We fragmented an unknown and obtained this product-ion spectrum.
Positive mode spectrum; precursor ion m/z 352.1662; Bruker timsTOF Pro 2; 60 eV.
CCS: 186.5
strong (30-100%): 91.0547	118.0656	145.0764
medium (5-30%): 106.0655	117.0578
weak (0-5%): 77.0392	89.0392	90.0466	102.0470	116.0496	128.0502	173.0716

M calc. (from [M+H]+): 352.1662 - 1.0073 = 351.1589 Da
Elemental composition C20H21N3O3 (+1.8 ppm, RDBE 12), picked from 53 formulas within 10 ppm.
Main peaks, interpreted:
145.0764 C9H9N2+, loss of C11H13NO3
118.0656 C8H8N+, loss of C12H14N2O3
117.0578 C8H7N+, loss of C12H15N2O3
106.0655 C7H8N+, loss of C13H14N2O3
91.0547 C7H7+, loss of C13H15N3O3; benzyl/tropylium
Name: 2-methyl-3-{4-[2-(1-methyl-1H-indazol-3-yl)acetamido]phenyl}propanoic acid; Formula: C20H21N3O3; SMILES: CC(Cc1ccc(NC(=O)Cc2nn(C)c3ccccc23)cc1)C(=O)O
